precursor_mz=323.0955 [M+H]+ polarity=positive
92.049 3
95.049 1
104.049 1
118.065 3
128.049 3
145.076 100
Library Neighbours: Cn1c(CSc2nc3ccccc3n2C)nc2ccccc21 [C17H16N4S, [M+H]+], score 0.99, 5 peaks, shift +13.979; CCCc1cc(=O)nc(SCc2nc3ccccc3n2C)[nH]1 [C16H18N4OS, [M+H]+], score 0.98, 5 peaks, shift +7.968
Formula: C17H14N4OS
Fragments: 145.076 C9H9N2+
Smiles: Cn1c(CSc2nc(=O)c3ccccc3[nH]2)nc2ccccc21
Instrument: Orbitrap ID-X
Collision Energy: NCE 60
